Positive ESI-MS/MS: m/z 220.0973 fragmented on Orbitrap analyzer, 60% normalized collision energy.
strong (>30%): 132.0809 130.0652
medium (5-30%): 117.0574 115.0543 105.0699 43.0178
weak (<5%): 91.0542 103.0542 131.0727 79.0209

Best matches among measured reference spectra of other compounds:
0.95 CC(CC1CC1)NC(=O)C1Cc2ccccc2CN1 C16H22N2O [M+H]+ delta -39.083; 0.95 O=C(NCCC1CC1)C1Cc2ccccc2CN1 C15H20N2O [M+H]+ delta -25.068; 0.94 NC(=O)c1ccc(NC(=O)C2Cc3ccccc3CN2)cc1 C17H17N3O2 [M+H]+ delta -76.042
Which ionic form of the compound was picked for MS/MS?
[M+H]+
Formulas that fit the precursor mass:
C12H13NO3 (+2.2 ppm), C9H14FNO4 (-3.0 ppm), C10H15F2NS (+3.2 ppm)
Assigned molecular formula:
C12H13NO3
Enter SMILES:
CC(=O)N1Cc2ccccc2CC1C(=O)O
